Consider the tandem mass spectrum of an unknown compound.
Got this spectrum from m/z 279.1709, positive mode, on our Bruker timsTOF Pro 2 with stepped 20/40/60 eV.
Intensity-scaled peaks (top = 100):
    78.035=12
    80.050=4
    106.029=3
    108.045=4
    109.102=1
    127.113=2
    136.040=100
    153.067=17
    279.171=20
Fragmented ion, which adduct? [M+H]+
Composition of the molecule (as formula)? C15H22N2O3
What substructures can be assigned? amide; methoxy; pyridine
Give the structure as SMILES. CCC(NC(=O)c1cccnc1OC)C1CCOCC1
